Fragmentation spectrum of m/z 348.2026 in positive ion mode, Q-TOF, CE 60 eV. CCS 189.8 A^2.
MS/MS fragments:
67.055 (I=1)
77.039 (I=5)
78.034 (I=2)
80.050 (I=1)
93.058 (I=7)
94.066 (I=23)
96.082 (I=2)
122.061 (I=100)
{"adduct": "[M+H]+", "formula": "C17H25N5O3", "smiles": "Cc1ccn(C)c1C(=O)NCC1CC(c2nn(C)c(=O)n2C)CC1O"}
